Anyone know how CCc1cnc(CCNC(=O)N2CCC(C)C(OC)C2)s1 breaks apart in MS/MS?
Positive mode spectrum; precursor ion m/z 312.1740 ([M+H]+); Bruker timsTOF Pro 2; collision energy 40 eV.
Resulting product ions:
87.0266 8
98.0970 29
125.0295 5
127.0454 7
130.1232 12
140.0533 98
156.1023 4
183.0594 100
185.0560 6
CCS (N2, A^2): 174.8
